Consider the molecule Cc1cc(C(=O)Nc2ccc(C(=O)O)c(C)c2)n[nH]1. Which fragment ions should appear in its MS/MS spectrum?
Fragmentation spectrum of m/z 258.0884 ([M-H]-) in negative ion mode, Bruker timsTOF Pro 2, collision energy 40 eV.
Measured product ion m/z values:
	171.093 | 0.02
	132.045 | 0.11
	130.067 | 0.14
	106.067 | 1.00
	81.047 | 0.13
